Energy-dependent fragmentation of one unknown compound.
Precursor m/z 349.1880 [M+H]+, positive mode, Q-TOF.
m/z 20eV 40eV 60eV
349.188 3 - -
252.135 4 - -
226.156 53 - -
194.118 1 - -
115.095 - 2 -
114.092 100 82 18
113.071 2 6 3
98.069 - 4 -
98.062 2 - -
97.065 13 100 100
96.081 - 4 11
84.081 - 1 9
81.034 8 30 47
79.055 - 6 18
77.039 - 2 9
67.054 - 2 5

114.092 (C6H12NO+) rules the low-energy spectrum, and 97.065 (C6H9O+) rules the high-energy one.
Question: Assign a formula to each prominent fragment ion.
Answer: 226.156 C11H20N3O2+; 114.092 C6H12NO+; 97.065 C6H9O+; 96.081 C6H10N+; 81.034 C5H5O+; 79.055 C6H7+
Question: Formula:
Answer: C17H24N4O4
Question: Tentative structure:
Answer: CC(C)c1noc(C(NC(=O)NCc2ccoc2)C2CCOCC2)n1
